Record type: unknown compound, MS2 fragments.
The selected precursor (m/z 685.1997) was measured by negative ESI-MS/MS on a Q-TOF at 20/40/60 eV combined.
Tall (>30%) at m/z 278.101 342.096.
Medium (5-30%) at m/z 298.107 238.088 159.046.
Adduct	[2M-H]-
Neutral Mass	343.1031
Fragments	342.096 C16H15F3NO4-, 159.046 C10H7O2-
Formula	C16H16F3NO4
Smiles	O=C(C1CCOc2ccccc21)N1CCC(C(=O)O)(C(F)(F)F)C1
Name	1-(3,4-dihydro-2H-1-benzopyran-4-carbonyl)-3-(trifluoromethyl)pyrrolidine-3-carboxylic acid
